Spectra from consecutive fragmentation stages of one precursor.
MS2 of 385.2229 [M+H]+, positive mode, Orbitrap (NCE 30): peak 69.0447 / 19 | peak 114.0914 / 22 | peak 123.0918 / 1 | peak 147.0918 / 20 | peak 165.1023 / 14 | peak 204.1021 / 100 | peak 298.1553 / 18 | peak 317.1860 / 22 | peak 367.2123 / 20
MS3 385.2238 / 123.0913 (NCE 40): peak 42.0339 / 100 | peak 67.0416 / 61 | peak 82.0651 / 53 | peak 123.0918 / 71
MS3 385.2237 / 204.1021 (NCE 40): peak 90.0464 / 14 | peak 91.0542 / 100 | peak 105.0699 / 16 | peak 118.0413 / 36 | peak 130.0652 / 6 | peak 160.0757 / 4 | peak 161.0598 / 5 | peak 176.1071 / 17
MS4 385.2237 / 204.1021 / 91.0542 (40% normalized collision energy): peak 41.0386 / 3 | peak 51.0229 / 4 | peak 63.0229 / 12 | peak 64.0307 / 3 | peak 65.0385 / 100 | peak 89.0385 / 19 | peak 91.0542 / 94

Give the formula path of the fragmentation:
C21H29N4O3+, minus C14H18N2O3 gives C7H11N2+
C21H29N4O3+, minus C9H15N3O gives C12H14NO2+, minus C5H7NO2 gives C7H7+
1. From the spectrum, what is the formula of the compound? C21H28N4O3
2. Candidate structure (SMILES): O=C(c1ccc(CNC2CC(Cn3cccn3)CC2O)cc1)N1CCOCC1
